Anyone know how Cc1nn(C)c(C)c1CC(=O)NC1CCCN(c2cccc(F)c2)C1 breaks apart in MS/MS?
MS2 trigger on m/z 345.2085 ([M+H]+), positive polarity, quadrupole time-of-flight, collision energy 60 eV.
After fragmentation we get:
Tall at m/z 82.067 [C5H8N+]; 136.057 [C8H7FN+]; 148.049 [C7H6N3O+].
Short at m/z 275.176.
